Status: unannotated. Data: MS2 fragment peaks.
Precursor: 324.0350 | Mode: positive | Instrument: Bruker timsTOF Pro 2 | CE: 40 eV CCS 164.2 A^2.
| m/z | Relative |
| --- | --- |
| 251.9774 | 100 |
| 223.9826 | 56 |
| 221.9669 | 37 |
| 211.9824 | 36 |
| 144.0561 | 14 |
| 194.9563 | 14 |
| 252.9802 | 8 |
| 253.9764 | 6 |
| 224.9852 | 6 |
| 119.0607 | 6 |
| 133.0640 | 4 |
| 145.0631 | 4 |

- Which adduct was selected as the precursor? [M+H]+
- MolecularFormula: C13H14BrN3O2
- SMILES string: c1cc2c(Br)c(NC(=O)COCC3CC3)ncc2[nH]1
